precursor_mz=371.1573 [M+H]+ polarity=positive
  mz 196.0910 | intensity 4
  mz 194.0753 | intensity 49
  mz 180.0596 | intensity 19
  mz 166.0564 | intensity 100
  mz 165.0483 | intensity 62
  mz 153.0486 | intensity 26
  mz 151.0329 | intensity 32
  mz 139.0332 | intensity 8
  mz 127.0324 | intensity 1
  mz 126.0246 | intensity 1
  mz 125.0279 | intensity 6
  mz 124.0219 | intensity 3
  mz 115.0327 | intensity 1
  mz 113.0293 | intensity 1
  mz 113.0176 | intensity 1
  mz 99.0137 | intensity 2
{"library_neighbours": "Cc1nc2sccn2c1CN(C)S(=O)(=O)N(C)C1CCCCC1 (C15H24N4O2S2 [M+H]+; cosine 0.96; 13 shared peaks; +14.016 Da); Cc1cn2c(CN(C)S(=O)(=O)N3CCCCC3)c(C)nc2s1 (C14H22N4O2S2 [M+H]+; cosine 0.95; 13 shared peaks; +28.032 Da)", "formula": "C16H26N4O2S2", "smiles": "Cc1cn2c(CN(C)S(=O)(=O)N(C)C3CCCCC3)c(C)nc2s1", "instrument": "Bruker timsTOF Pro 2", "collision_energy": "60 eV", "ccs": "187.3"}
